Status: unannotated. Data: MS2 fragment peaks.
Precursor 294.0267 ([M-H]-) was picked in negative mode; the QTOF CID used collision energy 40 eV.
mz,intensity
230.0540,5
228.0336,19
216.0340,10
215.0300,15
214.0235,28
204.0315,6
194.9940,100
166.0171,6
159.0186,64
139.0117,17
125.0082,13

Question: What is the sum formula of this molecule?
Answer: C10H9ClF3N3O2
Question: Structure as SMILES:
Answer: NC(=O)C1(O)CN(c2ncc(C(F)(F)F)cc2Cl)C1
